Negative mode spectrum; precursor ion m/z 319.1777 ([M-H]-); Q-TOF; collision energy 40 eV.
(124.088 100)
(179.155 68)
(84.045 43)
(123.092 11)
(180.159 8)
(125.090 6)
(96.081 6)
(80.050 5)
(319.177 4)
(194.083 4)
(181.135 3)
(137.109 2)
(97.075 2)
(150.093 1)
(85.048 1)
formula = C16H24N4O3
groups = carboxylic acid, amide
smiles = CC(C)(C)c1cn(C2CC(C(=O)O)CC2NC(=O)C2CC2)nn1
